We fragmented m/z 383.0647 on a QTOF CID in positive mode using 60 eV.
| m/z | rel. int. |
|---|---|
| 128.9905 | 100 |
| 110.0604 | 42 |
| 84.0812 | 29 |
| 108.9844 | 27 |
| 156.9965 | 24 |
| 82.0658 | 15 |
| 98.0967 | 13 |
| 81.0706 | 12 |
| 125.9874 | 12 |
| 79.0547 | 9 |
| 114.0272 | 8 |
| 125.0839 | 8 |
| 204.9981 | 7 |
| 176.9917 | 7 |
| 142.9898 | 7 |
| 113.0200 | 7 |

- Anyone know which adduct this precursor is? [M+H]+
- Determine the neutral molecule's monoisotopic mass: 382.0566
- Peak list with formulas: 128.9905 C6H3ClF+, 110.0604 C6H8NO+, 108.9844 C6H2Cl+, 84.0812 C5H10N+, 82.0658 C5H8N+
- Neutral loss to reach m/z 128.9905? C8H15FN2O4S
- Is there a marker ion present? 84.0812 = tetrahydropyridinium (piperidine type)
- What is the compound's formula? C14H17ClF2N2O4S
- What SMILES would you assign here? CC1(C)NC(=O)CCC1NS(=O)(=O)c1ccc(OC(F)F)c(Cl)c1
- Chemical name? 3-chloro-4-(difluoromethoxy)-N-(2,2-dimethyl-6-oxopiperidin-3-yl)benzene-1-sulfonamide
